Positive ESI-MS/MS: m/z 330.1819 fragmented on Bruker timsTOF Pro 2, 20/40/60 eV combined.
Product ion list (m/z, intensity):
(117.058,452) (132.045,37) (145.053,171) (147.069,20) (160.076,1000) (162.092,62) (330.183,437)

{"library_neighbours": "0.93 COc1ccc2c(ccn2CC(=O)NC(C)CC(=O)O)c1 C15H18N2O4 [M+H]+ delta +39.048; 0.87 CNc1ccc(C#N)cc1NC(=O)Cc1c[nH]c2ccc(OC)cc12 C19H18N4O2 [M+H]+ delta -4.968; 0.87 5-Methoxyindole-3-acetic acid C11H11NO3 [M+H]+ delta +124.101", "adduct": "[M+H]+", "formula": "C18H23N3O3", "fragments": "160.076 C10H10NO+, 145.053 C9H7NO+, 117.058 C8H7N+", "groups": "amide, methoxy, benzene ring, indole, piperidine", "smiles": "COc1ccc2c(ccn2CC(=O)N2CCC(CC(N)=O)CC2)c1"}
